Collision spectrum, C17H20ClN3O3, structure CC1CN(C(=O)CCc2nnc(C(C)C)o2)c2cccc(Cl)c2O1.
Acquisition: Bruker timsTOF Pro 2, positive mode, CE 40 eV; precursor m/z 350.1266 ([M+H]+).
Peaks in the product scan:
184.0530 3 C9H11ClNO+
167.0823 100 C8H11N2O2+
139.0878 4 C7H11N2O+
125.0352 11 C5H5N2O2+
113.0716 10 C5H9N2O+
100.0399 48 C4H6NO2+
97.0766 9 C5H9N2+
97.0400 3 C4H5N2O+
82.0293 7 C4H4NO+
72.0450 9 C3H6NO+
CCS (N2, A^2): 186.8
